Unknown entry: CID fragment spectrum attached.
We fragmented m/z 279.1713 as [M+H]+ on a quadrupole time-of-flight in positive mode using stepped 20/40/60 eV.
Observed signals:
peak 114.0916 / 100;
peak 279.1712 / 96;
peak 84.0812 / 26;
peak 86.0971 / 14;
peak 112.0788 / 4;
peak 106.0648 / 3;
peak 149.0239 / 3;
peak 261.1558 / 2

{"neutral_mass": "278.1630", "precursor_ion": "C15H23N2O3+", "fragments": "114.0916 C6H12NO+; 106.0648 C7H8N+; 86.0971 C5H12N+; 84.0812 C5H10N+", "formula": "C15H22N2O3", "rdbe": "6", "groups": "amide; alcohol; tertiary amine; benzene ring; morpholine", "smiles": "CCN1CCOC(C(=O)Nc2ccc(CCO)cc2)C1"}
